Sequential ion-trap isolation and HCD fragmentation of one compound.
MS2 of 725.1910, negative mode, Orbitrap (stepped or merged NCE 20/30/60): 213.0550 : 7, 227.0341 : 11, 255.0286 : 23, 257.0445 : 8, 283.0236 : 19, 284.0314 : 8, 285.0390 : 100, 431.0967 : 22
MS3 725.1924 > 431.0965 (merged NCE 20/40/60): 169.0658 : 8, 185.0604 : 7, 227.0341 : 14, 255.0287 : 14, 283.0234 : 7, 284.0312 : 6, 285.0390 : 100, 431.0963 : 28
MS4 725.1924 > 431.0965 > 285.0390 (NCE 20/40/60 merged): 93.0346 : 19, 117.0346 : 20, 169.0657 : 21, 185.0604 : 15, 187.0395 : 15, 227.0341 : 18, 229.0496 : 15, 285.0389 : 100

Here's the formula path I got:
C32H37O19- -(C11H18O9)-> C21H19O10- -(C6H10O4)-> C15H9O6-
Precursor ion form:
[M-H]-
What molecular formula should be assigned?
C32H38O19
Chemical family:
Flavonoids / Flavonoid glycosides
Resolved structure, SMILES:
CC1OC(Oc2cc(O)c3c(=O)c(OC4OC(CO)C(OC5OC(CO)C(O)C(O)C5O)C4O)c(-c4ccc(O)cc4)oc3c2)C(O)C(O)C1O
